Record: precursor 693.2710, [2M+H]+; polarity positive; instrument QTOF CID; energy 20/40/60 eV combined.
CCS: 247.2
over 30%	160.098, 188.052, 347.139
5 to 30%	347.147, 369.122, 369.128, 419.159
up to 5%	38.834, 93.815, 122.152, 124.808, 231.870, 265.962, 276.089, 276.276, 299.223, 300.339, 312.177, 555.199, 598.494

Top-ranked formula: C18H19FN2O4. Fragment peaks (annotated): 160.098 C7H14NO3+. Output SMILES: COCC1(C(=O)O)CCN(C(=O)c2c[nH]cc2-c2ccc(F)cc2)C1.
